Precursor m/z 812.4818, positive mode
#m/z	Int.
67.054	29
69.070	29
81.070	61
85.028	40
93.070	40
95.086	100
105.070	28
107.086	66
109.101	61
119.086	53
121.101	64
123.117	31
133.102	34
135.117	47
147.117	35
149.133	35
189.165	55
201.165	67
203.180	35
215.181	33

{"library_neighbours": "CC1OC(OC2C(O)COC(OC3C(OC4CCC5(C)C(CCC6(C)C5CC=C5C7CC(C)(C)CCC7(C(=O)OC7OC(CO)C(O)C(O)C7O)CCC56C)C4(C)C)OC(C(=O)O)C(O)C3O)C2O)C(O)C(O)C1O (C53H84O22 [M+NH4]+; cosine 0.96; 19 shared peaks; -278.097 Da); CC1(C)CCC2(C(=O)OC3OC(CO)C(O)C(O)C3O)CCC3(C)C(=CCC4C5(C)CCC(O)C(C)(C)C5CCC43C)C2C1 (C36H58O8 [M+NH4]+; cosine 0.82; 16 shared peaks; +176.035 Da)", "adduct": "[M+NH4]+", "neutral_mass": "794.4453", "formula": "C42H66O14", "fragments": "201.165 C15H21+; 107.086 C8H11+; 95.086 C7H11+", "rdbe": "10", "np_class": "Terpenoids / Triterpenoids / Oleanane triterpenoids", "smiles": "CC1(C)CCC2(C(=O)O)CCC3(C)C(=CCC4C5(C)CCC(OC6OC(C(=O)O)C(O)C(O)C6OC6OC(CO)C(O)C(O)C6O)C(C)(C)C5CCC43C)C2C1", "name": "Zingibroside R1", "main_family": "Araliaceae", "instrument": "Orbitrap ID-X", "collision_energy": "60% (normalized)"}
